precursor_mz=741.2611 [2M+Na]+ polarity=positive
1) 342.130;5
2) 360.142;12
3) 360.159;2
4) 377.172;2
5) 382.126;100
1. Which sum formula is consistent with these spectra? C19H21NO6
2. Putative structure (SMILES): Cc1oc(CNC(=O)CCc2ccc3c(c2)OCCCO3)cc1C(=O)O
3. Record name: 5-{[3-(3,4-dihydro-2H-1,5-benzodioxepin-7-yl)propanamido]methyl}-2-methylfuran-3-carboxylic acid
4. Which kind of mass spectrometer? Bruker timsTOF Pro 2
5. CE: 20/40/60 eV combined
6. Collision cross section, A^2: 247.7
